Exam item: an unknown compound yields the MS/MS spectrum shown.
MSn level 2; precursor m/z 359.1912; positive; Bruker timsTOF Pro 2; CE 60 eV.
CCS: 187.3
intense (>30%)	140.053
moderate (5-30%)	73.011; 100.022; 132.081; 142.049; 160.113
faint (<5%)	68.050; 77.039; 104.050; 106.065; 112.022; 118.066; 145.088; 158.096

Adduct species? [M+H]+. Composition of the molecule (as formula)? C19H26N4OS. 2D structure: Cc1csc(C(C)(C)NC(=O)NC2CCN(c3ccccc3)CC2)n1. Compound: 3-[2-(4-methyl-1,3-thiazol-2-yl)propan-2-yl]-1-(1-phenylpiperidin-4-yl)urea.
